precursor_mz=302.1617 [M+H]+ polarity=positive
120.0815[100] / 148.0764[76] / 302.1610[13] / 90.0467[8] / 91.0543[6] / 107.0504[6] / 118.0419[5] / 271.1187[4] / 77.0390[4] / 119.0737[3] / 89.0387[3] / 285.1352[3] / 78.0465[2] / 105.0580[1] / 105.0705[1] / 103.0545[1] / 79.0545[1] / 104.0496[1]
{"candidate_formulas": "C15H19N5O2 (+1.8 ppm), C12H20FN5O3 (-2.0 ppm), C12H25F2NO3S (+7.0 ppm), C8H24N5O5P (+9.7 ppm); 23 CHNOPSFCl formulas within 10 ppm", "formula": "C15H19N5O2", "diagnostic_ions": "91.0543 = benzyl/tropylium, 77.0390 = phenyl", "groups": "amide, benzene ring", "name": "1-{[4-(methylcarbamoyl)phenyl]methyl}-5-propyl-1H-1,2,4-triazole-3-carboxamide", "smiles": "CCCc1nc(C(N)=O)nn1Cc1ccc(C(=O)NC)cc1", "instrument": "Bruker timsTOF Pro 2", "collision_energy": "stepped 20/40/60 eV", "ccs": "178.6"}
